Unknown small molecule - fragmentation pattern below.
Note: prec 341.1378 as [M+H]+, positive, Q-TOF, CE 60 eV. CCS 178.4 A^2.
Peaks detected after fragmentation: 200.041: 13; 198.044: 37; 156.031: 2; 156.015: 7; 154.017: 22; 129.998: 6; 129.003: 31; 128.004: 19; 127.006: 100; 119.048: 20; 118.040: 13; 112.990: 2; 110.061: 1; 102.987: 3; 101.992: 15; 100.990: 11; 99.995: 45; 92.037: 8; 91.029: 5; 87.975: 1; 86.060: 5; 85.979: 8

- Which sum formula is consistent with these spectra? C15H21ClN4O3
- Canonical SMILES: COC1CCN(C(=O)c2nc(N3CCOCC3)ncc2Cl)CC1
- Common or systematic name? 4-[5-chloro-4-(4-methoxypiperidine-1-carbonyl)pyrimidin-2-yl]morpholine
